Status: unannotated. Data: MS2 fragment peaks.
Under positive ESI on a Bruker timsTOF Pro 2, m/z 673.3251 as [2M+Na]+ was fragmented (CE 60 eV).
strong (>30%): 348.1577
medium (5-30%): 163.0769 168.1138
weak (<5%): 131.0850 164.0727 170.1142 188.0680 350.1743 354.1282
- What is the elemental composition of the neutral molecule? C20H23NO3
- Translate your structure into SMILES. COc1ccc(CC(=O)NC2(c3ccccc3)CCOCC2)cc1
